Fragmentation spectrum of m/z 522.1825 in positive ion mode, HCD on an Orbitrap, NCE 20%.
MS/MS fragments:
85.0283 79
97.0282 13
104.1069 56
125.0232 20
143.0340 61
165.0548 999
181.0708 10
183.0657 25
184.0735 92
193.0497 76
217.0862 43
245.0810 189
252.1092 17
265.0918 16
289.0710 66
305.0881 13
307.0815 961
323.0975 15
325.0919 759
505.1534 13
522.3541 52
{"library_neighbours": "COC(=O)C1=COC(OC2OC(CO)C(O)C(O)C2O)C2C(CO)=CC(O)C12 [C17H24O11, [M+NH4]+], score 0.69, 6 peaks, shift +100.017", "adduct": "[M+NH4]+", "candidate_formulas": "C17H30ClF5N2O5S (+0.5 ppm), C21H28O14 (+1.5 ppm), C28H28ClF3OS (-2.9 ppm), C16H34Cl2F3N4O2PS (+3.5 ppm); 237 CHNOPSFCl formulas within 5 ppm", "formula": "C21H28O14", "fragments": "325.0919 C15H17O8+; 307.0815 C15H15O7+; 289.0710 C15H13O6+", "smiles": "Cc1c2cc(c(C(=O)O)c1C)OC1OC(C(O)C(O)C1O)C(O)C(O)C1OC(O2)C(O)C(O)C1O"}
